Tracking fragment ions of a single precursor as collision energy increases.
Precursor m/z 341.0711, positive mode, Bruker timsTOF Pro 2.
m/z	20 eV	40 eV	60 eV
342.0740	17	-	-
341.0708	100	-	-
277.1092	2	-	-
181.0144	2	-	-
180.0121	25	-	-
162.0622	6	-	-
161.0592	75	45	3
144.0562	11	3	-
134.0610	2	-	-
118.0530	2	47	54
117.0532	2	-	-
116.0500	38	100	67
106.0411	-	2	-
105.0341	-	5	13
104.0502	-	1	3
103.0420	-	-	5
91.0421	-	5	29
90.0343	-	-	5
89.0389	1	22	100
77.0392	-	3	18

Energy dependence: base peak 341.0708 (C16H13N4O3S+) at low CE -> 89.0389 (C7H5+) at high CE.
{"adduct": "[M+H]+", "fragments": "180.0121 C8H6NO2S+, 144.0562 C8H6N3+, 118.0530 C7H6N2+, 116.0500 C8H6N+, 89.0389 C7H5+, 77.0392 C6H5+", "formula": "C16H12N4O3S", "smiles": "c1(NS(=O)(=O)c2ccc(C#N)cc2C)nnc(-c2ccccc2)o1"}
